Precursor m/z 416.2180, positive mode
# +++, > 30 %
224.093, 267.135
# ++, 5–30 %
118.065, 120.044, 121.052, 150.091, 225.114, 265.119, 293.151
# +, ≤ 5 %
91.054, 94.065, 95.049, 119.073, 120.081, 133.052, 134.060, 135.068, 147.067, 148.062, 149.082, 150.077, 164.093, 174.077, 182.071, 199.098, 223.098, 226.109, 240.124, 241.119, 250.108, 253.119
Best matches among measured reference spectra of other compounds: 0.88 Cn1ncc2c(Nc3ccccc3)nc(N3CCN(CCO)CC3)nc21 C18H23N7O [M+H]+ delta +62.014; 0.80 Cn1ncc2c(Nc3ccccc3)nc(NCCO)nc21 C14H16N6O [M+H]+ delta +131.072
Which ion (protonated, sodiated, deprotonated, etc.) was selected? [M+H]+
Formula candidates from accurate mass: C13H31FN7O5P (-0.3 ppm), C17H29F4N3O4 (+3.1 ppm), C23H25N7O (-3.2 ppm); 42 CHNOPSFCl formulas within 5 ppm
Formula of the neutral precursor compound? C23H25N7O
Product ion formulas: 267.135 C14H15N6+; 224.093 C12H10N5+; 120.044 C7H6NO+
What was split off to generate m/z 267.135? C9H11NO
Putative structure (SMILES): COc1ccccc1N1CCN(c2nc(Nc3ccccc3)c3cnn(C)c3n2)CC1
Instrument: Orbitrap ID-X
Collision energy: NCE 60
